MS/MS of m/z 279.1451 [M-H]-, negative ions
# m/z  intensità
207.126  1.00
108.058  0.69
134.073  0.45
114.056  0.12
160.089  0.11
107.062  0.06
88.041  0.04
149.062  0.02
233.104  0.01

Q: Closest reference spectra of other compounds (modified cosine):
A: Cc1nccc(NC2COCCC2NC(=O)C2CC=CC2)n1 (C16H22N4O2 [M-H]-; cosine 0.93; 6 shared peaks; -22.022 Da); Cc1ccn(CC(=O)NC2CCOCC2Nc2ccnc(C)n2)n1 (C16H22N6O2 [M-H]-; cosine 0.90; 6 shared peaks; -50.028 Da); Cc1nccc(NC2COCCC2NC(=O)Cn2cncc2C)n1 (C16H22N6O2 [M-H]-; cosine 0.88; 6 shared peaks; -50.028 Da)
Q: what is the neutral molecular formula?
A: C13H20N4O3
Q: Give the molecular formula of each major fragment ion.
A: 207.126 C10H15N4O-; 134.073 C7H8N3-; 108.058 C5H6N3-
Q: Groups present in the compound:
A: amide, methoxy, pyrimidine
Q: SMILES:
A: C(OC)C(=O)NC1CCOCC1Nc1ccnc(C)n1
Q: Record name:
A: 2-methoxy-N-[(3S,4S)-3-[(2-methylpyrimidin-4-yl)amino]oxan-4-yl]acetamide
Q: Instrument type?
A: Bruker timsTOF Pro 2
Q: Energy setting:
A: 40 eV
Q: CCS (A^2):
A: 167.5
